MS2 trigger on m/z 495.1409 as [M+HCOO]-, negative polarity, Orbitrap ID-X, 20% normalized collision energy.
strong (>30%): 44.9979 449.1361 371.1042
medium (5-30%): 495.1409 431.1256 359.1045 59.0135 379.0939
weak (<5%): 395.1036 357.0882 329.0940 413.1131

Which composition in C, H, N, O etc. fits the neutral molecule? C23H27ClO7. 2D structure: OCC1OC(c2ccc(Cl)c(Cc3ccc(OC4CCOC4)cc3)c2)C(O)C(O)C1O. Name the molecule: Empagliflozin.
